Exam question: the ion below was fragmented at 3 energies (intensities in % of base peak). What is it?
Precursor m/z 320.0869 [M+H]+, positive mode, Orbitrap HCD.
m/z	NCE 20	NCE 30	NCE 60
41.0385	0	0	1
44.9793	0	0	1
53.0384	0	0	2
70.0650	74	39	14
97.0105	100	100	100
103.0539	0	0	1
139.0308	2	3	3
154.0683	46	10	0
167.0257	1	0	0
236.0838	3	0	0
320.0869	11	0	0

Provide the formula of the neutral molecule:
C17H18ClNOS
Structure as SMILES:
O=C(CCc1cccc(Cl)c1)N(Cc1ccsc1)C1CC1
